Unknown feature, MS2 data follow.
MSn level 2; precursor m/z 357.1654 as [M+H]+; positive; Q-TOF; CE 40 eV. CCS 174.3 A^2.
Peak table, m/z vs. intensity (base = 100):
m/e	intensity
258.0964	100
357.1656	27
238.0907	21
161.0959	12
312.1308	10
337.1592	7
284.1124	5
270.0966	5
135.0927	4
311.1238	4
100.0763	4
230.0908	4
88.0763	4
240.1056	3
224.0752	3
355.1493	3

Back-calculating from [M+H]+, 357.1654 - 1.0073 yields a neutral mass of 356.1581 Da.
Mass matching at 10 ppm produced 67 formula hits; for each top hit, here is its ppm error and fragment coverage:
C16H24N2O7 -0.6 ppm, 96%
C10H25FN8OS2 +1.3 ppm, 100%
C15H19F3N6O +2.5 ppm, 100%
C17H25FN2O3S +3.2 ppm, 100%
Result: C15H19F3N6O (+2.5 ppm, RDBE 8). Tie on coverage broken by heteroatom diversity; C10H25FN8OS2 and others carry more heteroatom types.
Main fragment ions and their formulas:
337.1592 C15H19F2N6O+, loss of hydrogen fluoride (FH)
311.1238 C13H14F3N6+, loss of C2H6O
284.1124 C12H13F3N5+, loss of C3H7NO
270.0966 C11H11F3N5+, loss of morpholine (C4H9NO)
258.0964 C10H11F3N5+, loss of C5H9NO
100.0763 C5H10NO+, loss of C10H10F3N5; methylene-morpholinium
88.0763 C4H10NO+, loss of C11H10F3N5
Confirmed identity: 7,8-dimethyl-6-{octahydropyrazino[2,1-c][1,4]oxazin-8-yl}-3-(trifluoromethyl)-[1,2,4]triazolo[4,3-b]pyridazine, C15H19F3N6O, Cc1c(N2CCN3CCOCC3C2)nn2c(C(F)(F)F)nnc2c1C
